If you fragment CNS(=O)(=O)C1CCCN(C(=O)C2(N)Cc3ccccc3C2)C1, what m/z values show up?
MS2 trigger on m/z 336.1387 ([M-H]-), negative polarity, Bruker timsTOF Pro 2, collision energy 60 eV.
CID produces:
m/z 115.056: 0.823, 93.998: 0.937, 63.963: 1.000.
